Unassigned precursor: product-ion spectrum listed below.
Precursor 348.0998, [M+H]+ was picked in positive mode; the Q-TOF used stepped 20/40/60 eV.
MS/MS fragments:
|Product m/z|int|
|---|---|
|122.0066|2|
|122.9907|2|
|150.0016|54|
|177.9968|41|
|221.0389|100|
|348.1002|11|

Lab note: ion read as [M+H]+, so M = 348.0998 - 1.0073 = 347.0925 Da.
Taking C14H16F3N3O2S from the 91 candidates at 10 ppm (+2.9 ppm error, RDBE 7).
Here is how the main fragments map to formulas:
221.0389 C10H9N2O2S+, loss of C4H8F3N
177.9968 C8H4NO2S+, loss of C6H13F3N2
Output: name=N-{2-[ethyl(2,2,2-trifluoroethyl)amino]ethyl}-2-(furan-2-yl)-1,3-thiazole-5-carboxamide; formula=C14H16F3N3O2S; smiles=C(CNC(=O)c1cnc(-c2ccco2)s1)N(CC)CC(F)(F)F
